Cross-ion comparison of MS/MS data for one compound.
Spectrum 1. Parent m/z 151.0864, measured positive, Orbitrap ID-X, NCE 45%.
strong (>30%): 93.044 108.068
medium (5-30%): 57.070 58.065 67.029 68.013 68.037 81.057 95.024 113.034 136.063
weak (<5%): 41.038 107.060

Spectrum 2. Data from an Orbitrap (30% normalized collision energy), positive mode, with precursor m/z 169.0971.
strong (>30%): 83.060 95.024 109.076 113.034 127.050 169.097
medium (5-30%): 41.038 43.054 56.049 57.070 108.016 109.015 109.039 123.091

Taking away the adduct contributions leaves 168.0897 from 151.0864 as [M+H-H2O]+; 168.0898 from 169.0971 as [M+H]+.
formula: C8H12N2O2
fragments: from the [M+H-H2O]+ precursor, 136.063 C7H8N2O+, 108.068 C6H8N2+, 95.024 C4H3N2O+, 93.044 C5H5N2+, 57.070 C4H9+
smiles: CC(C)(C)c1[nH]cnc1C(=O)O
